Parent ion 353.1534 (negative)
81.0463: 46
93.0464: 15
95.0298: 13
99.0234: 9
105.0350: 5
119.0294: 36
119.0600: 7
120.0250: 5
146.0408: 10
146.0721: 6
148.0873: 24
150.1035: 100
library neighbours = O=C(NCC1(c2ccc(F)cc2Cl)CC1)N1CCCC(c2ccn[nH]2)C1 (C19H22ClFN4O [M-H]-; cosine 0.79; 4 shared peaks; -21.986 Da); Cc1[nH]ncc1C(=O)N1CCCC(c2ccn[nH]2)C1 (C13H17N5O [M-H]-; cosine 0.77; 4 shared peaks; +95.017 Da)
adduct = [M-H]-
formula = C18H19FN6O
smiles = O=C(c1cn(Cc2cccc(F)c2)nn1)N1CCCC(c2ccn[nH]2)C1
instrument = Bruker timsTOF Pro 2
collision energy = 60 eV
ccs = 181.2
